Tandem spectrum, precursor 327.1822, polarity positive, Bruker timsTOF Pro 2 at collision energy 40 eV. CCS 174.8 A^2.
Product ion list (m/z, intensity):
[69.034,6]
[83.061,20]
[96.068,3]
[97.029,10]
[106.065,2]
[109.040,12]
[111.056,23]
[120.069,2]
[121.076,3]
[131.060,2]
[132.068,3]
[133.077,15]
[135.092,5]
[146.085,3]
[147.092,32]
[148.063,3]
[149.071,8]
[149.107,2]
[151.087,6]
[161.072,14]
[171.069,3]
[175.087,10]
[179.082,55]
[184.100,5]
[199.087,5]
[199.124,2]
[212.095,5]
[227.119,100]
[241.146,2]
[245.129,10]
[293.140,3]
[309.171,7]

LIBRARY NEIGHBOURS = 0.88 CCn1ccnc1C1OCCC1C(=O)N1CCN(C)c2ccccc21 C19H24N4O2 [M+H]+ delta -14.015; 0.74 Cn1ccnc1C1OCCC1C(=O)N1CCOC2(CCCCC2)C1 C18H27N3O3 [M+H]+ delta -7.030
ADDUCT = [M+H]+
FORMULA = C18H22N4O2
PRECURSOR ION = C18H23N4O2+
SMILES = CN1CCN(C(=O)C2CCOC2c2nccn2C)c2ccccc21
